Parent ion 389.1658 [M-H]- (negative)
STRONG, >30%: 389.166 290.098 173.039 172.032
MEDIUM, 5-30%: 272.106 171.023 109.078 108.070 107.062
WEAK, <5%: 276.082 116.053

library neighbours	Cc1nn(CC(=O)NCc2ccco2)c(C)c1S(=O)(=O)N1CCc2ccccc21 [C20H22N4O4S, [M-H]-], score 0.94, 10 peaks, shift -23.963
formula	C19H26N4O3S
precursor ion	C19H25N4O3S-
groups	amide; aniline nitrogen; sulfonamide; benzene ring; pyrazole
smiles	CCC(C)NC(=O)Cn1nc(C)c(S(=O)(=O)N2CCc3ccccc32)c1C
instrument	Bruker timsTOF Pro 2
collision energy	stepped 20/40/60 eV
ccs	187.8
